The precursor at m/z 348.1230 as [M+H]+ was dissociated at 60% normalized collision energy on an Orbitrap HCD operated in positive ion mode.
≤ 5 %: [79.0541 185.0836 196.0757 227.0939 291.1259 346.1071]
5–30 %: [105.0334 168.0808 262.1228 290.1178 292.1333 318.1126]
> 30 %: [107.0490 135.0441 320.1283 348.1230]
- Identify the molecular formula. C21H17NO4
- Notes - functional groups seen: benzene ring; pyridine
- Structure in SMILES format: c1cc2c(cc1Cc1cncc(Cc3ccc4c(c3)OCO4)c1)OCO2
